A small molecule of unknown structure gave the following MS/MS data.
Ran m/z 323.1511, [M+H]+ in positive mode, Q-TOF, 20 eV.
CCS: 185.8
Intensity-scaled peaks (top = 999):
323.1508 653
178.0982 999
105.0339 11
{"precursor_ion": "C18H19N4O2+", "formula": "C18H18N4O2", "rdbe": "12", "groups": "amide; benzene ring; pyridine", "smiles": "CCNC(=O)c1ccc(NCc2cc(-c3ccccc3)on2)nc1", "name": "N-ethyl-6-{[(5-phenyl-1,2-oxazol-3-yl)methyl]amino}pyridine-3-carboxamide"}
